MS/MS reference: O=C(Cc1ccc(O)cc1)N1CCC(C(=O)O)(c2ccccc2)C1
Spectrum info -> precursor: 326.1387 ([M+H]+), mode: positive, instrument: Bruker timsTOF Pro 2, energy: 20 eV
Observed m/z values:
326.1392 100 C19H20NO4+
192.1025 48 C11H14NO2+
146.0967 36 C10H12N+
280.1335 21 C18H18NO2+
107.0495 7 C7H7O+
CCS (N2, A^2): 179.5
